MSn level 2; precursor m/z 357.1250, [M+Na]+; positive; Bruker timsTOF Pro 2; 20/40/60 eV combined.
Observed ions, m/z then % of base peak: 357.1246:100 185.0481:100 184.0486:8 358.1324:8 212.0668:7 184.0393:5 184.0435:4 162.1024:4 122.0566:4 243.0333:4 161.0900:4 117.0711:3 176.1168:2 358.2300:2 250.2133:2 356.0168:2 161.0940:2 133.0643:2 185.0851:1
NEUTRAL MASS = 334.1351
FORMULA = C17H22N2O3S
FRAGMENTS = 243.0333 C11H10NNaO2S+, 185.0481 C6H12NNaO2S+, 122.0566 C5H9NNaO+
RDBE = 8
SMILES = Cc1ccc(-c2nc(CS(=O)CC(=O)NCC(C)C)co2)cc1
